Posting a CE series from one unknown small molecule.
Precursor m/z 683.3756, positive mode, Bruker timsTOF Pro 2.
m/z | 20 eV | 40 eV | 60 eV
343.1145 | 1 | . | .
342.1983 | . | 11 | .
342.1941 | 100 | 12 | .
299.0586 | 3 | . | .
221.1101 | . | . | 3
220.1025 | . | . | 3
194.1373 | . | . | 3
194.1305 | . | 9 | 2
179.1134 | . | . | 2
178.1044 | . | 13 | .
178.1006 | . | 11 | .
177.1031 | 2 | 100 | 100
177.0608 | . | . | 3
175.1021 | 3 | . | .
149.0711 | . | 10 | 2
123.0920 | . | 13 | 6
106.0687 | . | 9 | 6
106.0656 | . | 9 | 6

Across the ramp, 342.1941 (C18H24N5O2+) is the base peak at the low end and 177.1031 (C10H13N2O+) at the high end.
Question: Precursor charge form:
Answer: [2M+H]+
Question: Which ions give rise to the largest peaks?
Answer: 342.1941 C18H24N5O2+, 177.1031 C10H13N2O+, 149.0711 C8H9N2O+, 123.0920 C7H11N2+
Question: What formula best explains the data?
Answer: C18H23N5O2
Question: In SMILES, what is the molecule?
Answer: CC(NC(=O)NCc1ccc(N2CCOCC2)nc1)c1ccccn1
